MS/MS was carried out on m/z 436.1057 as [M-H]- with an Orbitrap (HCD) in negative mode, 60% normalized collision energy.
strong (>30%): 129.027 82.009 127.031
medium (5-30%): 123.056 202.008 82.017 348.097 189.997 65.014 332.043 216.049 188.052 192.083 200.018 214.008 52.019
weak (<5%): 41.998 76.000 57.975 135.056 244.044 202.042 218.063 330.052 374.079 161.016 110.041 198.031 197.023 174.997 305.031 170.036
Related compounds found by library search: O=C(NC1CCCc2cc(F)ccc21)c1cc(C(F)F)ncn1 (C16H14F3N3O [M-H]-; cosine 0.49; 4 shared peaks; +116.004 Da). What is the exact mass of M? 437.1133. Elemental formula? C19H18F3N5O2S. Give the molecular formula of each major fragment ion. 348.097 C17H13F3N3O2-, 129.027 C5H3F2N2-, 123.056 C6H7N2O-. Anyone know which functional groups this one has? amide, thioether, benzene ring, aryl fluoride. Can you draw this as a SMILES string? CC1OCC2(c3cc(NC(=O)c4cnc(C(F)F)cn4)ccc3F)N=C(N)SCC12. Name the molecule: Elenbecestat.
